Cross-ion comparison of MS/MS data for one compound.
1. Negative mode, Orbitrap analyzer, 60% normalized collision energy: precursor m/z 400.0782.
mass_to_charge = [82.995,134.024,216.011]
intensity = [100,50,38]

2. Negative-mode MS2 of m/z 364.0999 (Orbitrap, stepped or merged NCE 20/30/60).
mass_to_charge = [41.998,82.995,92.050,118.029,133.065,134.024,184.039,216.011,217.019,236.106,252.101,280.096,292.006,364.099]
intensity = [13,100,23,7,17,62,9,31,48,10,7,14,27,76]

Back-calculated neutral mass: 365.1088 from 400.0782 as [M+Cl]-, 365.1072 from 364.0999 as [M-H]-.
formula	C21H19NO3S
fragments	from the [M-H]- precursor, 217.019 C11H7NO2S-, 216.011 C11H6NO2S-, 134.024 C7H4NO2-, 92.050 C6H6N-, 82.995 C4H3S-
name	N-[3-[2-(3,4-dimethylphenyl)-2-oxoethoxy]phenyl]thiophene-2-carboxamide
smiles	c1(C(=O)Nc2cccc(OCC(=O)c3ccc(C)c(C)c3)c2)cccs1
